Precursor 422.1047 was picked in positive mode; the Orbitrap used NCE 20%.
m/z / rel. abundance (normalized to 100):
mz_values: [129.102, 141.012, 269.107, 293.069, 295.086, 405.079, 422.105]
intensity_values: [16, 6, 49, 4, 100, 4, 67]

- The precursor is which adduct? [M+H]+
- What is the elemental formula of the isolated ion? C18H21ClN5O3S+
- Fragmentation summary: 405.079 C18H18ClN4O3S+; 295.086 C12H15N4O3S+; 269.107 C11H17N4O2S+; 141.012 C5H5N2OS+; 129.102 C6H13N2O+
- Determine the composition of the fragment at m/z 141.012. C5H5N2OS+
- What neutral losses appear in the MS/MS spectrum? H3N (ammonia) to 405.079
- Chemical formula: C18H20ClN5O3S
- Structure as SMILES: NC(=O)C1CCN(C(=O)Cc2csc(NC(=O)Nc3ccc(Cl)cc3)n2)CC1
- What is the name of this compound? 1-[2-(2-{[(4-CHLOROPHENYL)CARBAMOYL]AMINO}-1,3-THIAZOL-4-YL)ACETYL]PIPERIDINE-4-CARBOXAMIDE
